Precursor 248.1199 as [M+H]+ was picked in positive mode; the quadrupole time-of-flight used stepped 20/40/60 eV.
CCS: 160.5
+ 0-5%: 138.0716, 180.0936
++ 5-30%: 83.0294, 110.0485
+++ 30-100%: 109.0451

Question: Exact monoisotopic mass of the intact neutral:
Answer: 247.1121
Question: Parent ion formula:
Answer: C13H15FN3O+
Question: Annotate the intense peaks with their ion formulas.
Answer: 138.0716 C8H9FN+, 109.0451 C7H6F+
Question: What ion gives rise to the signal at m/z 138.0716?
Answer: C8H9FN+
Question: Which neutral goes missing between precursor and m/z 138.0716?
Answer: C5H6N2O
Question: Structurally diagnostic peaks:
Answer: 109.0451 = fluorobenzyl
Question: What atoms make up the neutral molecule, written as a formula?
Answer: C13H14FN3O
Question: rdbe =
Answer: 8
Question: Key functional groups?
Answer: secondary amine, benzene ring, aryl fluoride
Question: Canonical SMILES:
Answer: Fc1ccc(CNCc2noc(C3CC3)n2)cc1
